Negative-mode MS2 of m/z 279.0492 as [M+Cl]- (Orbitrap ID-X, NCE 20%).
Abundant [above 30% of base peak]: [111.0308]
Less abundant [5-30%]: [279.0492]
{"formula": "C8H12N4O5", "groups": "amide, alcohol", "name": "ribavirin", "smiles": "NC(=O)c1ncn(C2OC(CO)C(O)C2O)n1"}
